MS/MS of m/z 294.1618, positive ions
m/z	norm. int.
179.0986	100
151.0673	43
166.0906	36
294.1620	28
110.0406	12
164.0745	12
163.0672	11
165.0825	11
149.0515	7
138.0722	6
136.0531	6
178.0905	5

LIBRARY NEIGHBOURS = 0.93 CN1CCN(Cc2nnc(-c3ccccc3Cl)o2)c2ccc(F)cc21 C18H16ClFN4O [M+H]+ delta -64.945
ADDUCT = [M+H]+
FORMULA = C15H20FN3O2
SMILES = CN1CCN(CC(=O)N2CCOCC2)c2cc(F)ccc21
INSTRUMENT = Bruker timsTOF Pro 2
COLLISION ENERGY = stepped 20/40/60 eV
CCS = 166.9
